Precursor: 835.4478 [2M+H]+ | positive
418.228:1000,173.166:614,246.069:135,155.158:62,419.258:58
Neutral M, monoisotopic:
417.2198
Which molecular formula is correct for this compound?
C21H31N5O2S
Label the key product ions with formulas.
173.166 C9H21N2O+
Which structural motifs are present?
alcohol; tertiary amine; urea; benzene ring; piperazine
Proposed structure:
c1ccc(C(C)(C)c2nnc(NC(=O)N3CCN(CC(C)(C)O)CC3C)s2)cc1
Instrument:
Bruker timsTOF Pro 2
Energy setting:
stepped 20/40/60 eV
CCS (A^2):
281.6
